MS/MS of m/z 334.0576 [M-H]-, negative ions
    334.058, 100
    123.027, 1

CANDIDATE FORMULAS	C16H17NO3S2 (-0.3 ppm), C11H24Cl2NO2PS (+1.9 ppm), C10H23Cl2N3OS2 (-3.2 ppm), C10H15Cl2N7O2 (-4.6 ppm); 43 CHNOPSFCl formulas within 5 ppm
FORMULA	C16H17NO3S2
RDBE	9
SMILES	C(NS(=O)(=O)c1cccc(C(C)=O)c1)C1(c2cccs2)CC1
INSTRUMENT	Orbitrap ID-X
COLLISION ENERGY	20% (normalized)
